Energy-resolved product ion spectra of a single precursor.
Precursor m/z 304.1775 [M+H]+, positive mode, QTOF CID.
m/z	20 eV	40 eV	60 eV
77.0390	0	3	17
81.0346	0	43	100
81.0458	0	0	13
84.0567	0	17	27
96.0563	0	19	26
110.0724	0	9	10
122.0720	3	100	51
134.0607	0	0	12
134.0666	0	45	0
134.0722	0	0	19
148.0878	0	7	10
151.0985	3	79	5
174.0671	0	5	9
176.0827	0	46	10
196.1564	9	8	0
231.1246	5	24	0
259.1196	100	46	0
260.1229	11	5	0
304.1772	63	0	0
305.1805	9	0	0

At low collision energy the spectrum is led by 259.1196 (C13H15N4O2+); at high energy, 81.0346 (C5H5O+) takes over.
1. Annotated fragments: 259.1196 C13H15N4O2+, 231.1246 C12H15N4O+, 176.0827 C9H10N3O+, 151.0985 C7H11N4+, 134.0722 C7H8N3+, 134.0607 C8H8NO+, 122.0720 C6H8N3+, 110.0724 C5H8N3+
2. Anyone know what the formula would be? C15H21N5O2
3. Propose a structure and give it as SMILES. Cc1nnc2n1CC(CN(C)C)N(C(=O)Cc1ccoc1)C2
